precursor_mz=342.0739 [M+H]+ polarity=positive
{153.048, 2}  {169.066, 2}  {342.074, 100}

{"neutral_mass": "341.0668", "formula": "C14H16FN3O2S2", "smiles": "Cc1cc(S(=O)(=O)NC2CCN(c3nccs3)C2)ccc1F", "instrument": "Orbitrap ID-X", "collision_energy": "NCE 20"}
